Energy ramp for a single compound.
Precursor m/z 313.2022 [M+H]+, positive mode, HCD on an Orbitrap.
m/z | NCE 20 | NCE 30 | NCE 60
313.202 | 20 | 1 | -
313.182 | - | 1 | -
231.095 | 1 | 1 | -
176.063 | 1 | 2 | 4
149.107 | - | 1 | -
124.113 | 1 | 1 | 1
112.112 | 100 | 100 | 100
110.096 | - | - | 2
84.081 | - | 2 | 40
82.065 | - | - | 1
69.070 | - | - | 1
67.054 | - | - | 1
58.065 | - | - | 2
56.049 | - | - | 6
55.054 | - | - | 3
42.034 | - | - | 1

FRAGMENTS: 112.112 C7H14N+, 84.081 C5H10N+
FORMULA: C18H24N4O
NAME: N-[(1-ethyl-2-pyrrolidinyl)methyl]-N-[3-(2-pyrimidinyloxy)benzyl]amine
SMILES: CCN1CCCC1CNCc1cccc(Oc2ncccn2)c1
